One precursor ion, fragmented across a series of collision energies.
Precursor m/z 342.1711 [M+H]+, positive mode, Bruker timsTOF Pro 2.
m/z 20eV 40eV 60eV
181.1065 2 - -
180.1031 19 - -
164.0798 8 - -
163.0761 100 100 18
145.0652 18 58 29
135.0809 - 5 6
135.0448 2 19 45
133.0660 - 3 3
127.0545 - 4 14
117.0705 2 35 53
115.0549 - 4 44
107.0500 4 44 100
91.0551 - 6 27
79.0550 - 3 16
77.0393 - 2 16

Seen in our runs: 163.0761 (C10H11O2+) tops the low-energy scan, 107.0500 (C7H7O+) tops the high-energy scan.
formula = C20H23NO4
smiles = OCC1(NCc2cccc3c2OCCCO3)CCOc2ccccc21
